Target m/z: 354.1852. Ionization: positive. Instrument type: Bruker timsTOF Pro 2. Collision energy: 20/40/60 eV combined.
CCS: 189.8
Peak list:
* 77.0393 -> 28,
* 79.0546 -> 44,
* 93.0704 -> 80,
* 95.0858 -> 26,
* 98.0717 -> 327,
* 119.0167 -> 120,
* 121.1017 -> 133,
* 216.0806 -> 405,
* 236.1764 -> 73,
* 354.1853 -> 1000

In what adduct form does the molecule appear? [M+H]+. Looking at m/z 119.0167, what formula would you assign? C4H7O2S+. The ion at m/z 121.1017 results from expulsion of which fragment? C8H15N3O3S. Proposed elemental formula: C17H27N3O3S. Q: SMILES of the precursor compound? Cc1cc(NC(=O)CCC2CCCCC2)n(C2CCS(=O)(=O)C2)n1.
